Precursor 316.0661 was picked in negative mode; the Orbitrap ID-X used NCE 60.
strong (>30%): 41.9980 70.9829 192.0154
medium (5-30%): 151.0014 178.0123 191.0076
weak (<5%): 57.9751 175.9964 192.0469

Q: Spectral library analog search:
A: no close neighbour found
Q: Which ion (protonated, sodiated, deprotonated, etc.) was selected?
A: [M-H]-
Q: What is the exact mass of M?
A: 317.0747
Q: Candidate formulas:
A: C13H14ClF2N3O2 (-2.8 ppm), C10H17F2NO6S (-3.4 ppm), C14H12FN5OS (-4.0 ppm), C11H13ClF5N3 (+4.9 ppm); 28 CHNOPSFCl formulas within 5 ppm
Q: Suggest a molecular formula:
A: C14H12FN5OS
Q: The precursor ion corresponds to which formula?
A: C14H11FN5OS-
Q: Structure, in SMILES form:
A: o1nc(C)c(C(C)=NNc2nc(-c3ccc(F)cc3)cs2)n1
